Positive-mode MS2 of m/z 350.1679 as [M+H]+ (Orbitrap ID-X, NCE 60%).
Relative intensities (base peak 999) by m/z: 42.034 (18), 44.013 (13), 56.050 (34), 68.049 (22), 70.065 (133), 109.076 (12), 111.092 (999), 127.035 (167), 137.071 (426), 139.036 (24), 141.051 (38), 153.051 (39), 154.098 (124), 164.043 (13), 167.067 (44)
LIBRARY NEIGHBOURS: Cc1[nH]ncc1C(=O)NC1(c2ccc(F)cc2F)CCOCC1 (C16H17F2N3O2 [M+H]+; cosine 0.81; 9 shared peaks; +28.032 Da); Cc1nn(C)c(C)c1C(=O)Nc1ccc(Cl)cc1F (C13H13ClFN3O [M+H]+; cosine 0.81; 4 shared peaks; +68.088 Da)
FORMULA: C18H21F2N3O2
GROUPS: amide, benzene ring, pyrazole, aryl fluoride
SMILES: Cc1nn(C)c(C)c1C(=O)NC1(c2ccc(F)cc2F)CCOCC1
